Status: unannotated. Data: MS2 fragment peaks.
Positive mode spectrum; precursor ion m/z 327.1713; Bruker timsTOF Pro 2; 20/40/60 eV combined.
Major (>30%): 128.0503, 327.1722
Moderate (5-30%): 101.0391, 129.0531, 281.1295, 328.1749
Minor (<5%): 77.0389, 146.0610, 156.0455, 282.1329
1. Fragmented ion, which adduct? [M+H]+
2. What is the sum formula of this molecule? C19H22N2O3
3. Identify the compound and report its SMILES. c1cccc2ccnc(C(=O)N3CCC(CC(=O)OCC)CC3)c12
